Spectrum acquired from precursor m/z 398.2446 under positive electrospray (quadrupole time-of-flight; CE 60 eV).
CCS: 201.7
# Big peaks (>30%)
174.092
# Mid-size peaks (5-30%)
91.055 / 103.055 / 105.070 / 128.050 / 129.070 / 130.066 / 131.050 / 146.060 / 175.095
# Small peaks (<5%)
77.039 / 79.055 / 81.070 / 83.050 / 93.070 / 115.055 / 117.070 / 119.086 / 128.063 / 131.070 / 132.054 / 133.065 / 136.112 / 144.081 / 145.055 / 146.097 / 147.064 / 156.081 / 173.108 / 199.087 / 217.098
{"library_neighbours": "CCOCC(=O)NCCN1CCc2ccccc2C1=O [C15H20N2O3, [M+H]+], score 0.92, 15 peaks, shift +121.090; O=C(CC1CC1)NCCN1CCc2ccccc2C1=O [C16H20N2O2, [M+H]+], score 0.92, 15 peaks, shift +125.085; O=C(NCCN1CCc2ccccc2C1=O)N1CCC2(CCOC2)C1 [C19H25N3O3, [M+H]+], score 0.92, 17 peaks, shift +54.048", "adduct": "[M+H]+", "formula": "C23H31N3O3", "name": "1-(oxan-4-yl)-N-[2-(1-oxo-1,2,3,4-tetrahydroisoquinolin-2-yl)ethyl]-2-azaspiro[3.3]heptane-2-carboxamide", "smiles": "O=C1c2ccccc2CCN1CCNC(=O)N1CC2(CCC2)C1C1CCOCC1"}
